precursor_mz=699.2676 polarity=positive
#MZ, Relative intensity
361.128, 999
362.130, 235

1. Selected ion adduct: [2M+Na]+
2. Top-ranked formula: C18H18N4O3
3. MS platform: Bruker timsTOF Pro 2
4. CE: 20 eV
5. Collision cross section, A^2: 266.8
